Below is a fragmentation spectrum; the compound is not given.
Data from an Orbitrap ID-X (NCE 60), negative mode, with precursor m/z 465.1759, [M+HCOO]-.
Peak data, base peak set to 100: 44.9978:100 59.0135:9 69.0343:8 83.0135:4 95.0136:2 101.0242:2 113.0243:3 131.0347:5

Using [M+HCOO]-, the arithmetic 465.1759 - 44.9982 gives 420.1777 Da for M.
Exam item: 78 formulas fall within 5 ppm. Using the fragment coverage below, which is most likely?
C17H29ClN4O6 +0.3 ppm, 100%
C14H23F3N10S -0.7 ppm, 100%
C19H20N10O2 +1.5 ppm, 100%
C22H28O8 -1.7 ppm, 100%
Parsimony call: C22H28O8 (-1.7 ppm, RDBE 9) beats C19H20N10O2, which covers the fragments equally but needs more heteroatom kinds.
Annotated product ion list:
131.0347 C5H7O4-, loss of C18H22O6
83.0135 C4H3O2-, loss of C19H26O8
69.0343 C4H5O-, loss of C19H24O9
59.0135 C2H3O2-, loss of C21H26O8; acetate or sugar cross-ring ion
44.9978 CHO2-, loss of C22H28O8
Bond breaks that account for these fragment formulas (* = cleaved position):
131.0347 *OC(=O)C(=CCO)CO
59.0135 *OC(C)=O
npclassifier: Terpenoids > Sesquiterpenoids
Record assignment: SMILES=C(=CCO)(CO)C(=O)OC1CC(C)=CCC(OC(C)=O)C(C)=CC2OC(=O)C(=C)C21; formula=C22H28O8
